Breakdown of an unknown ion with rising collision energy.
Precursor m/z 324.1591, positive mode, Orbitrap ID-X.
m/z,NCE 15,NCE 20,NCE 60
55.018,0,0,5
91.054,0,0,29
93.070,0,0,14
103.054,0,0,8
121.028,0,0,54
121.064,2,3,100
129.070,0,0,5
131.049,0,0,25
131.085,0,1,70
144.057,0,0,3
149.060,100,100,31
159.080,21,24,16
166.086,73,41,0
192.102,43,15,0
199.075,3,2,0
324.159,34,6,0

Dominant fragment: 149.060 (C9H9O2+) at low energy, 121.064 (C8H9O+) at high energy.
- Ionized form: [M+H]+
- Formula: C20H21NO3
- Top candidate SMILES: CCOc1ccccc1C(=O)NC(C)Cc1cc2ccccc2o1
